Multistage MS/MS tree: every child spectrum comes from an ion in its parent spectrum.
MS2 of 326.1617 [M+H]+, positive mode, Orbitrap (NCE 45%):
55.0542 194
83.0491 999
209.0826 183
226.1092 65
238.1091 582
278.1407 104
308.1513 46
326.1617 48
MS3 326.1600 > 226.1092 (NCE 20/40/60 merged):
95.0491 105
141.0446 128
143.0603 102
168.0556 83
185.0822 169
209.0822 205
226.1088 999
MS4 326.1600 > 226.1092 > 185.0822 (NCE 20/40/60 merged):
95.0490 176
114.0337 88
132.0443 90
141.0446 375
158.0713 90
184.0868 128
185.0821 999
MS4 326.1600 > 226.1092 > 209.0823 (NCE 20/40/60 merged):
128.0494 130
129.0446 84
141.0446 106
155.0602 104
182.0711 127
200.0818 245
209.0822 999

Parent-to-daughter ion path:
C17H20N5O2+ -(C5H8O2)-> C12H12N5+ -(C2H3N)-> C10H9N4+
C17H20N5O2+ -(C5H8O2)-> C12H12N5+ -(H3N)-> C12H9N4+
1. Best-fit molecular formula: C17H19N5O2
2. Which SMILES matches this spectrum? Cc1nc(NCC2(O)CCOC2)c2cnn(-c3ccccc3)c2n1
